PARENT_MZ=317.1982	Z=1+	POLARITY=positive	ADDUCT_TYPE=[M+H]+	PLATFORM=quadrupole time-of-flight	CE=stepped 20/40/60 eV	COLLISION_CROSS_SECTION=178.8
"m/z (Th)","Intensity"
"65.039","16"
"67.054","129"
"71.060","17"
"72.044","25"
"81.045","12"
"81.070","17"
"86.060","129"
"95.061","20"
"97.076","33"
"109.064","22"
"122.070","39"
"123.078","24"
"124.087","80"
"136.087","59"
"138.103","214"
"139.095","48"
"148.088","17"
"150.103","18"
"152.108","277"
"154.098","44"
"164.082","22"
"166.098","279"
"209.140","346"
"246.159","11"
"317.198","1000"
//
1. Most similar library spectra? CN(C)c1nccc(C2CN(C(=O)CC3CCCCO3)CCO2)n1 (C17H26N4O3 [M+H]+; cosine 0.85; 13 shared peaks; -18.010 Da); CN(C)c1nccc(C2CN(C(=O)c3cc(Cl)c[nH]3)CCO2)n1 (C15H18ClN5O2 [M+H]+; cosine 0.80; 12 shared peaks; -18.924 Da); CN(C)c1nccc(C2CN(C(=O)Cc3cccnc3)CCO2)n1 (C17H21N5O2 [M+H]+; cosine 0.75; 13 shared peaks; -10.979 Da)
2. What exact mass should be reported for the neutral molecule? 316.1899
3. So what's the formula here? C17H24N4O2
4. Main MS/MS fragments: 209.140 C10H17N4O+, 166.098 C8H12N3O+, 152.108 C9H14NO+
5. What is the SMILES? CN(C)c1nccc(C2CN(C(=O)CC3C=CCC3)CCO2)n1
